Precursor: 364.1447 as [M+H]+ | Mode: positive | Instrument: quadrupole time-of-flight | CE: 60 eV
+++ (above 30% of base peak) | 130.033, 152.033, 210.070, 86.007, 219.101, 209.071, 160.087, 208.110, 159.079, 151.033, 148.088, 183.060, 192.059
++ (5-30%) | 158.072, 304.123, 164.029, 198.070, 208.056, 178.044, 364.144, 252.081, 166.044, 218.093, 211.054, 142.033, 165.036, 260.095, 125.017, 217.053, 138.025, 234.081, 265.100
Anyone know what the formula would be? C16H21N5O3S. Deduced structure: COC(=O)C1CCc2nnc(-c3sc(N4CCOCC4)nc3C)n2C1.
